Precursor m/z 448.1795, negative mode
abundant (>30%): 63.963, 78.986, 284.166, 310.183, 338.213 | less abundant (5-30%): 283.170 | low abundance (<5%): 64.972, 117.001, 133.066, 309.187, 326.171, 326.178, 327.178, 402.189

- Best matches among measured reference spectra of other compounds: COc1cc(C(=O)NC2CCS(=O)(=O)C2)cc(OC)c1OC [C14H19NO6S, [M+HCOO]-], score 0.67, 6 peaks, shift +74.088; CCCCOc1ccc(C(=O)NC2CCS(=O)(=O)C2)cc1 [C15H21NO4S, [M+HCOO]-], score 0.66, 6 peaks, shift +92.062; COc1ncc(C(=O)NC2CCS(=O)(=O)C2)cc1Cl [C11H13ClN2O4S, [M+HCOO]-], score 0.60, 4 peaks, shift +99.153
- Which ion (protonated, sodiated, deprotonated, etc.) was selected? [M+HCOO]-
- Which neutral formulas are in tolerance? C14H33N3O6S2 (+0.5 ppm), C22H29NO4S (-1.1 ppm), C23H22FN5O (+1.1 ppm), C21H27FN3O2P (-3.0 ppm), C11H28ClFN9O2P (+9.1 ppm); 92 CHNOPSFCl formulas within 10 ppm
- Which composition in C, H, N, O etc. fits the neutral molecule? C22H29NO4S
- Fragment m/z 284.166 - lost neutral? C5H8O4S
- What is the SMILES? COc1ccc(C23CC4CC(CC(C(=O)NC5CCS(=O)(=O)C5)(C4)C2)C3)cc1
- Instrument: Bruker timsTOF Pro 2
- CE: 60 eV
- CCS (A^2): 209.5
